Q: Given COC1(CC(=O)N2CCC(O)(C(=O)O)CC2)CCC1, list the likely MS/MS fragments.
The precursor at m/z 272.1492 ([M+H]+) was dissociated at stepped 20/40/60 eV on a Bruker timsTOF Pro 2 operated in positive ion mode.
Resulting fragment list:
peak 240.124 I=100 "C12H18NO4+"
peak 172.061 I=53 "C7H10NO4+"
peak 110.060 I=16 "C6H8NO+"
peak 272.151 I=13 "C13H22NO5+"
peak 98.024 I=8 "C4H4NO2+"
peak 83.050 I=6 "C5H7O+"
peak 146.082 I=5 "C6H12NO3+"
peak 99.044 I=4 "C5H7O2+"
peak 82.066 I=3 "C5H8N+"
peak 198.114 I=2 "C10H16NO3+"
peak 126.056 I=2 "C6H8NO2+"
